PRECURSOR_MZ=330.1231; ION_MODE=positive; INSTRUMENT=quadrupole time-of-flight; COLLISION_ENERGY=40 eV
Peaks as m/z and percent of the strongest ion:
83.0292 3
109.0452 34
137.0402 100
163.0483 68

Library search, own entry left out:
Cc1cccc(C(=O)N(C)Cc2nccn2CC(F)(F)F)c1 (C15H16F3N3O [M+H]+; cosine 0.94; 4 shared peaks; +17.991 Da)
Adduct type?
[M+H]+
What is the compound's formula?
C15H15F4N3O
Any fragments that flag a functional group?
109.0452 = fluorobenzyl
What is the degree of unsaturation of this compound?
8
Inferred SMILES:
c1c(C(=O)N(C)Cc2nccn2CC(F)(F)F)ccc(C)c1F
